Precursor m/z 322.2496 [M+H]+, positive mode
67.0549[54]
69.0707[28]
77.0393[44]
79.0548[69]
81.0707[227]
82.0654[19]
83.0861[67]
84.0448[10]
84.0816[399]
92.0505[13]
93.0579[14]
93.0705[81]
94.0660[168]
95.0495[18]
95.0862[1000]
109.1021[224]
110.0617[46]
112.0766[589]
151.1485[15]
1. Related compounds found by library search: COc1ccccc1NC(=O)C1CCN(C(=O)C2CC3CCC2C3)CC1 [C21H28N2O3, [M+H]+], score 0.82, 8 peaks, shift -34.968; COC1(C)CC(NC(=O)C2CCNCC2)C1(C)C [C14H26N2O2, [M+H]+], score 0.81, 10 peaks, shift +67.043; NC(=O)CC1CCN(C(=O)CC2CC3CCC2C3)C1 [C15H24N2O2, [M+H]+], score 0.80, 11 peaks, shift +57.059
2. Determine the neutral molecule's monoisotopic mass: 321.2416
3. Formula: C18H31N3O2
4. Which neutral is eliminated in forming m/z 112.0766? C12H22N2O
5. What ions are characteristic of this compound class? 84.0816 = tetrahydropyridinium (piperidine type)
6. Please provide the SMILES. NC(=O)N1CCC(C(=O)NC2CCC3(CCCCC3)CC2)CC1
7. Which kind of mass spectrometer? Bruker timsTOF Pro 2
8. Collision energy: 60 eV
9. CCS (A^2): 188.8
